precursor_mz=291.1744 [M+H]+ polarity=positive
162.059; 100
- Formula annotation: C13H26N2O3S
- Translate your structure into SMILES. CC(C)N(C(=O)CN(C)C1CCS(=O)(=O)C1)C(C)C
- Instrument: Bruker timsTOF Pro 2
- Which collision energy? 40 eV
- Collision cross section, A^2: 168.3
